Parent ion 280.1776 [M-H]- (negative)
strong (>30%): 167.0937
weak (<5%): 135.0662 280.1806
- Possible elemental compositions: C13H23N5O2 (-1.1 ppm), C8H24ClN9 (+2.0 ppm), C12H27NO6 (+3.7 ppm), C10H24FN5O3 (-5.1 ppm), C12H28ClN3O2 (-7.6 ppm); 8 CHNOPSFCl formulas within 10 ppm
- Formula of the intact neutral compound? C13H23N5O2
- Identify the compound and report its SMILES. CCN(C)C(=O)CCN1CC(OC)CC1c1ncn[nH]1
- Which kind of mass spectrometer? Bruker timsTOF Pro 2
- CE: 20 eV
- Collision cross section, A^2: 167.4
